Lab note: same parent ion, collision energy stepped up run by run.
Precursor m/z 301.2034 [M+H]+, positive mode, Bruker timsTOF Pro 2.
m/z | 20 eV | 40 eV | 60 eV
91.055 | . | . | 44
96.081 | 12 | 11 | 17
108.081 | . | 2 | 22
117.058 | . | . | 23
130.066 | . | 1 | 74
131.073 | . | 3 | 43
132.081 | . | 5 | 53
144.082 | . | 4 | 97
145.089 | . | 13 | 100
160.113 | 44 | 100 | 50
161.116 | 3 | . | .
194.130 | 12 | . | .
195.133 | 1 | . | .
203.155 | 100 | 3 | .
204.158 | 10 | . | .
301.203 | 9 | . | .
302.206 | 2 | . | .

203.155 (C13H19N2+) rules the low-energy spectrum, and 145.089 (C10H11N+) rules the high-energy one.
fragments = 203.155 C13H19N2+; 194.130 C10H16N3O+; 160.113 C11H14N+; 145.089 C10H11N+; 144.082 C10H10N+; 132.081 C9H10N+; 131.073 C9H9N+; 130.066 C9H8N+
formula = C17H24N4O
smiles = c1(C)cccc(NC2CCN(Cc3nnc(CC)o3)CC2)c1
